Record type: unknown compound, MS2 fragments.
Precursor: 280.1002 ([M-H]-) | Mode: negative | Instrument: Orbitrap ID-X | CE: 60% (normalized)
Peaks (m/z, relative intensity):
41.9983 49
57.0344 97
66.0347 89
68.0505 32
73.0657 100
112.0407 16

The [M-H]- assignment implies a neutral mass of 280.1002 + 1.0073 = 281.1075 Da.
formula_candidates=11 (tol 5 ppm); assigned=C11H17F2NO5; error=0.0 ppm; rdbe=3
Sub-formulas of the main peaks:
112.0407 C5H6NO2-, loss of C6H10F2O3
73.0657 C4H9O-, loss of C7H7F2NO4
68.0505 C4H6N-, loss of C7H10F2O5
66.0347 C4H4N-, loss of C7H12F2O5
57.0344 C3H5O-, loss of C8H11F2NO4
41.9983 CNO-, loss of C10H16F2O4; cyanate
Putative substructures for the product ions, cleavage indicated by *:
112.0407 *C1CC(C(=O)O)N(*)C1
73.0657 *OC(C)(C)C
We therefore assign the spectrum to CC(C)(C)OC(=O)N1CC(OC(F)F)CC1C(=O)O, a compound of formula C11H17F2NO5.
